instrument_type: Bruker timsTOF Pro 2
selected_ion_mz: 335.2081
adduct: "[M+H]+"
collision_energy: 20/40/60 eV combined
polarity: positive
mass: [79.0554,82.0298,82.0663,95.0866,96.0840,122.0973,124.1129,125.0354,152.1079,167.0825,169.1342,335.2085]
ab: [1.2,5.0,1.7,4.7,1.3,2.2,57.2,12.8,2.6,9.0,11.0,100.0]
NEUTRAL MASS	334.2005
FRAGMENTS	169.1342 C9H17N2O+, 125.0354 C5H5N2O2+, 124.1129 C8H14N+
FORMULA	C17H26N4O3
RDBE	7
SMILES	CC(C)n1cc(CNC(=O)C23CCCCC2NCC3)c(=O)[nH]c1=O
